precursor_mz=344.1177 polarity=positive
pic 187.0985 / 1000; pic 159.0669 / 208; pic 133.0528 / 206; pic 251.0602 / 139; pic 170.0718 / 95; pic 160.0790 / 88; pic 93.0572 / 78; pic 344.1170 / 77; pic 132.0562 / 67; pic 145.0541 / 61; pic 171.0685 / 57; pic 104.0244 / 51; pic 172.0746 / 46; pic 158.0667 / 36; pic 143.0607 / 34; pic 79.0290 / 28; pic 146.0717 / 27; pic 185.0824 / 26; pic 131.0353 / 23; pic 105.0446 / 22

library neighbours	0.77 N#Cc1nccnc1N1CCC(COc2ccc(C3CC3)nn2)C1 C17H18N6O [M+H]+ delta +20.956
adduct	[M+H]+
neutral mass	343.1103
formula	C16H17N5O2S
fragments	251.0602 C10H11N4O2S+, 187.0985 C10H11N4+, 170.0718 C10H8N3+, 159.0669 C8H7N4+, 143.0607 C9H7N2+, 132.0562 C7H6N3+, 104.0244 C5H2N3+, 93.0572 C6H7N+
smiles	N#Cc1nccnc1N1CCCC(S(=O)(=O)Nc2ccccc2)C1
instrument	Bruker timsTOF Pro 2
collision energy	stepped 20/40/60 eV
ccs	176.2
